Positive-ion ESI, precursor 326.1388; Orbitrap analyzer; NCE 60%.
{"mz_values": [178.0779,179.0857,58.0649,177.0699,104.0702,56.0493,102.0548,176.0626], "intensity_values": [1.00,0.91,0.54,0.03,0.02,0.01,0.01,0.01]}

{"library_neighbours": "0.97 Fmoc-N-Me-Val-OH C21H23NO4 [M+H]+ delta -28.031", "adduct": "[M+H]+", "candidate_formulas": "C19H19NO4 (+0.4 ppm), C14H20ClN5O2 (+3.0 ppm), C13H28NO2PS2 (+5.0 ppm); 21 CHNOPSFCl formulas within 5 ppm", "formula": "C19H19NO4", "fragments": "179.0857 C14H11+; 178.0779 C14H10+; 58.0649 C3H8N+", "smiles": "CC(C(=O)O)N(C)C(=O)OCC1c2ccccc2-c2ccccc21", "name": "Fmoc-N-Me-Ala-OH"}
